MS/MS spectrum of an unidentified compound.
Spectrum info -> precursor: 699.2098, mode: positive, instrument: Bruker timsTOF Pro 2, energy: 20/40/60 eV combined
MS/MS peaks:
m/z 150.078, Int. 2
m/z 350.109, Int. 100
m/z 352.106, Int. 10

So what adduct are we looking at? [2M+H]+. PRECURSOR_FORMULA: C30H33F2N10O4S2+. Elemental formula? C15H16FN5O2S. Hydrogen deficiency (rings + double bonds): 10. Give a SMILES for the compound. Cc1nnc2ccc(NC(C)c3ccc(S(C)(=O)=O)c(F)c3)nn12. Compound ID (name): N-[1-(3-fluoro-4-methanesulfonylphenyl)ethyl]-3-methyl-[1,2,4]triazolo[4,3-b]pyridazin-6-amine.
